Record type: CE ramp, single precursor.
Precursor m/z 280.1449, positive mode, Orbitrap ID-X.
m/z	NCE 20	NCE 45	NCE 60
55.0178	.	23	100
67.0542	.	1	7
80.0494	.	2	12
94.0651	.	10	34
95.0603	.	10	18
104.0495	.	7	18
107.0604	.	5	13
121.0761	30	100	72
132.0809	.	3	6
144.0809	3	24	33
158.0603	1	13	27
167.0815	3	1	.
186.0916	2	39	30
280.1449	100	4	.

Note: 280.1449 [C17H18N3O+] is the top peak at low CE, replaced by 55.0178 [C3H3O+] once the energy is high.
What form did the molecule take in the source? [M+H]+
Which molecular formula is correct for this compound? C17H17N3O
Which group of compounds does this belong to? N-alkylindoles
Proposed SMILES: Cn1cc(C(=O)C2CCc3nc[nH]c3C2)c2ccccc21
Which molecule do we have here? Ramosetron
